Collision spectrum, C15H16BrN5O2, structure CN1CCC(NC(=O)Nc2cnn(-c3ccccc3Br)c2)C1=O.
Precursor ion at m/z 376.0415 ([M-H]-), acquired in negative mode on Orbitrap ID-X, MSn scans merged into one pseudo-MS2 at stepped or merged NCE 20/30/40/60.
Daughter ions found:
             m/z    интенсивность        отнесение
         40.0191               63           C2H2N-
         44.9977               78
         78.9183              999              Br-
        139.0508              463        C6H7N2O2-
        235.9823              171        C9H7BrN3-
        376.0413              109    C15H15BrN5O2-
